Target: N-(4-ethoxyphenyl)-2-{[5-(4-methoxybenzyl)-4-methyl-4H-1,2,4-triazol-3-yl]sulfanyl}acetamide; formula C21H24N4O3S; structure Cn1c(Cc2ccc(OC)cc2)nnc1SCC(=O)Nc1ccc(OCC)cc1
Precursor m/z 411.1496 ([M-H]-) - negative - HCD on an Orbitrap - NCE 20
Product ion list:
{"m_z": [208.0437, 233.0623, 234.0707, 337.1682, 411.1512],
 "ab": [13, 9, 100, 19, 44],
 "ion": ["C10H10NO2S-", "", "C11H12N3OS-", "", "C21H23N4O3S-"]}
